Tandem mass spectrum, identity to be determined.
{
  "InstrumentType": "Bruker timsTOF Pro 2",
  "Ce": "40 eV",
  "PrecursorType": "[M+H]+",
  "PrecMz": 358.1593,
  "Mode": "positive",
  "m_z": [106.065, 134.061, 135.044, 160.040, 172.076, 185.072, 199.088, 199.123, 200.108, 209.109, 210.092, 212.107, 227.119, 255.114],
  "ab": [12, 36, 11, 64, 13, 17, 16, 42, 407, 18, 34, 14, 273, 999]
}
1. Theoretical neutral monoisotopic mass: 357.1511
2. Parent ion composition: C19H24N3O2S+
3. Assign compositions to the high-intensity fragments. 255.114 C15H15N2O2+; 227.119 C14H15N2O+; 200.108 C13H14NO+; 199.123 C13H15N2+; 160.040 C9H6NO2+
4. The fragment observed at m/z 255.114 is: C15H15N2O2+
5. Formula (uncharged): C19H23N3O2S
6. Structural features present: amide; nitrile; thioether; benzene ring
7. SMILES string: Cc1c(NC(=O)C2(C#N)CCCC2)cccc1C(=O)N1CCSCC1
